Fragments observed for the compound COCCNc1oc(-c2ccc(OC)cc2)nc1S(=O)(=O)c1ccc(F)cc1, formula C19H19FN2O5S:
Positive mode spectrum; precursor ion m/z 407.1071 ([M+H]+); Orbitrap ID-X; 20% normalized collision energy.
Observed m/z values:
strong (>30%): 135.044 248.116 [C13H16N2O3+]
medium (5-30%): 142.996 [C6H4FOS+] 247.108 [C13H15N2O3+] 407.107 [C19H20FN2O5S+]
